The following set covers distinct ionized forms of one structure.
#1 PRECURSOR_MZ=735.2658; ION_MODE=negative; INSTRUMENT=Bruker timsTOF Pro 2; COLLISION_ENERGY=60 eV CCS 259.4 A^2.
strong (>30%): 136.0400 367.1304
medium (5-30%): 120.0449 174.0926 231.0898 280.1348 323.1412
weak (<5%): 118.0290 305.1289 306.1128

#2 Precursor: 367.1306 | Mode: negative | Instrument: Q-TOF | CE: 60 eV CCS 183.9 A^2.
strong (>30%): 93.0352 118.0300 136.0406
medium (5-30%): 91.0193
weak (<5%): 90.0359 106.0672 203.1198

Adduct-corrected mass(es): 368.1365 from 735.2658 as [2M-H]-, 368.1379 from 367.1306 as [M-H]-.
Molecular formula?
C20H20N2O5
Main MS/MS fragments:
from the [2M-H]- precursor, 367.1304 C20H19N2O5-; 323.1412 C19H19N2O3-; 280.1348 C18H18NO2-; 136.0400 C7H6NO2-; 120.0449 C7H6NO-
Structure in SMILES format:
OC(=O)C1CCCN1C(=O)c1cccc(COc2ccccc2C(N)=O)c1
Record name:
(2R)-1-{3-[(2-carbamoylphenoxy)methyl]benzoyl}pyrrolidine-2-carboxylic acid
